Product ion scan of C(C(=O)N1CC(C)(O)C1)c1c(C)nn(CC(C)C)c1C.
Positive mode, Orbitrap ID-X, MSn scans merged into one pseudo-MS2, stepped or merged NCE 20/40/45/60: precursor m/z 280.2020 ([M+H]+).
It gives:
strong (>30%): 109.076 165.139 224.139 68.049 42.034
medium (5-30%): 137.071 166.098 280.202 57.070 88.076 69.057 70.065
